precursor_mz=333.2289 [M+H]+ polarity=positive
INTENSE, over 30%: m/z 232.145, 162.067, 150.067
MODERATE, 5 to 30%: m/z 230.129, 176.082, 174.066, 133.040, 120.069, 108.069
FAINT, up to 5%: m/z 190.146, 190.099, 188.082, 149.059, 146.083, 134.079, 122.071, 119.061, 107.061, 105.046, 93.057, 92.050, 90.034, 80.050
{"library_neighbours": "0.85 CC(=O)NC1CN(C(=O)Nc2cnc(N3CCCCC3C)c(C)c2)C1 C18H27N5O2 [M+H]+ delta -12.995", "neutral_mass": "332.2212", "formula": "C18H28N4O2", "fragments": "232.145 C13H18N3O+; 162.067 C8H8N3O+; 150.067 C7H8N3O+", "smiles": "O=C(NCc1ccnc(N2CCCCCC2)c1)N(CCO)C1CC1", "instrument": "Bruker timsTOF Pro 2", "collision_energy": "60 eV", "ccs": "182.1"}
